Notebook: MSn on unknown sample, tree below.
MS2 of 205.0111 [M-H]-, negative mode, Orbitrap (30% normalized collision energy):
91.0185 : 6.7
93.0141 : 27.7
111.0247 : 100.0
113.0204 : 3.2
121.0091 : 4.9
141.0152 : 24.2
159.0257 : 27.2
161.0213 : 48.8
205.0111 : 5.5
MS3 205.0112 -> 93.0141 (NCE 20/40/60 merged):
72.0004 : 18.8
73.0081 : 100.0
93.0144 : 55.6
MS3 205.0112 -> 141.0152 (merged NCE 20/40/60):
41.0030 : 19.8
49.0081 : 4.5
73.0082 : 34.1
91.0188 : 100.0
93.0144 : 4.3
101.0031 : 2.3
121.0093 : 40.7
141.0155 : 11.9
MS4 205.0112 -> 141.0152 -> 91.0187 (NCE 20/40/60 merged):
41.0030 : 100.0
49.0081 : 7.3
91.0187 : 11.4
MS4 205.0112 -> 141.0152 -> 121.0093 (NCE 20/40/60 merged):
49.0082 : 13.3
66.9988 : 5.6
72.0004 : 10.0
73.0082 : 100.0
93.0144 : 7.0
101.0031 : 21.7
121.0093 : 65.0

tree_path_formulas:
C8H4F3O3- -(C2H2F2O3)-> C6H2F-
C8H4F3O3- -(CHFO2)-> C7H3F2O- -(CF2)-> C6H3O-
C8H4F3O3- -(CHFO2)-> C7H3F2O- -(FH)-> C7H2FO-
Molecular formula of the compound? C8H5F3O3. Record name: 4-(difluoromethoxy)-3-fluorobenzoic acid. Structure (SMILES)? O=C(O)c1ccc(OC(F)F)c(F)c1.
